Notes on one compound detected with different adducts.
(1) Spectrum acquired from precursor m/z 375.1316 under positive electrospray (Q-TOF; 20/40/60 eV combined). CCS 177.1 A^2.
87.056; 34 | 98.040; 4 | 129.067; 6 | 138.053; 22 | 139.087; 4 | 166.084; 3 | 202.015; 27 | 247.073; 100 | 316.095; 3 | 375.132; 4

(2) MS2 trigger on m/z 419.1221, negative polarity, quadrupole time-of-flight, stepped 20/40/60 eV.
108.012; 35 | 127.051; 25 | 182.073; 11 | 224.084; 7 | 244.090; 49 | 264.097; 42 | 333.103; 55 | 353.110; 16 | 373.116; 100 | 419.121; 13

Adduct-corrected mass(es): 374.1243 from 375.1316 as [M+H]+, 374.1239 from 419.1221 as [M+HCOO]-.
- Chemical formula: C12H21F3N4O4S
- Major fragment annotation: from the [M+HCOO]- precursor, 373.116 C12H20F3N4O4S-, 333.103 C12H18FN4O4S-, 264.097 C10H13F3N3O2-, 244.090 C10H12F2N3O2-, 108.012 C2H6NO2S-
- Structure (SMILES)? CC(=O)NCCNC(=O)N1CC(C(F)(F)F)C(S(=O)(=O)N(C)C)C1
